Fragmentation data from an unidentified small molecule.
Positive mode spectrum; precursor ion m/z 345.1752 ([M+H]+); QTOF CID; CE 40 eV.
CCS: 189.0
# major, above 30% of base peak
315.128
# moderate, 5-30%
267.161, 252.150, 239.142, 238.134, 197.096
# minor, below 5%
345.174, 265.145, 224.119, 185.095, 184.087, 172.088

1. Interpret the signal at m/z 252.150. C16H18N3+
2. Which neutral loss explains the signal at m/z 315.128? C2H6
3. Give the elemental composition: C18H24N4OS
4. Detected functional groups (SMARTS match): aniline nitrogen, benzene ring, piperidine, pyrimidine
5. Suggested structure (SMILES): c1ccccc1-c1nccc(N2CCC(CN=S(C)(C)=O)CC2)n1
